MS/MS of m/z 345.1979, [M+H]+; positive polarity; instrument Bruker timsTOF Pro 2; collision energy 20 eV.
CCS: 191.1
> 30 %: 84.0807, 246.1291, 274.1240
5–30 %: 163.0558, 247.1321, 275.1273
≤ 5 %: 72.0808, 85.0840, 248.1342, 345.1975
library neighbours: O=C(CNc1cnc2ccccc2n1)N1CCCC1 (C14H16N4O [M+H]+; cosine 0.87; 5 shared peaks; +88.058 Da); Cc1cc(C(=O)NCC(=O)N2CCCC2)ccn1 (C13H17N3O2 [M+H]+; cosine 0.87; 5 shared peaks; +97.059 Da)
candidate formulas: C20H25FN2O2 (+1.8 ppm), C17H29ClF4 (+3.6 ppm), C18H33O2PS (-9.5 ppm); 42 CHNOPSFCl formulas within 10 ppm
formula: C20H25FN2O2
precursor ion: C20H26FN2O2+
smiles: O=C(NC1(C(=O)NCC2CC2)CCCC1)C1CC1c1cccc(F)c1
